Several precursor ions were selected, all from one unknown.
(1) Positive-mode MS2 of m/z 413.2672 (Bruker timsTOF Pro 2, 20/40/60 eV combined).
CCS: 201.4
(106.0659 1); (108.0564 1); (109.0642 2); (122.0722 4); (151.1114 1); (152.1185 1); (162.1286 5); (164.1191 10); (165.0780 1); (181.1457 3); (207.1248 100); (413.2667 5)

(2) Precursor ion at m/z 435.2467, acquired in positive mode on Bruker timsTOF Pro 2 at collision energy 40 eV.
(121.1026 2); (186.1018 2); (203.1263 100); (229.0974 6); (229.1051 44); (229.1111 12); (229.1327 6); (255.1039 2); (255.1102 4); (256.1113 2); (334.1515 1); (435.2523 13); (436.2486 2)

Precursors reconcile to 412.2599 from 413.2672 as [M+H]+, 412.2575 from 435.2467 as [M+Na]+.
Q: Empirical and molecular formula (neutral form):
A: C22H32N6O2
Q: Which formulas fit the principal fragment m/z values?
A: from the [M+H]+ precursor, 207.1248 C10H15N4O+, 164.1191 C9H14N3+, 162.1286 C11H16N+, 122.0722 C6H8N3+
Q: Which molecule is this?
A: N,N-diethyl-2-phenyl-2-{[(2-{5H,6H,7H,8H,9H-[1,2,4]triazolo[4,3-a]azepin-3-yl}ethyl)carbamoyl]amino}acetamide
Q: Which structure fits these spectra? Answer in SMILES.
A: CCN(CC)C(=O)C(NC(=O)NCCc1nnc2n1CCCCC2)c1ccccc1
